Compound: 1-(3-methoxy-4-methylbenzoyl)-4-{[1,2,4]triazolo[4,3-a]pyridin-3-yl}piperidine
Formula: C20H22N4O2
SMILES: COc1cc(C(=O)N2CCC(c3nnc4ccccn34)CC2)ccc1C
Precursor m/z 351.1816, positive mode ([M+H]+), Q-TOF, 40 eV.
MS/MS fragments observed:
77.0390	4	C6H5+
91.0548	16	C7H7+
121.0657	23	C8H9O+
149.0606	100	C9H9O2+
Ion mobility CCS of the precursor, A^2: 186.9
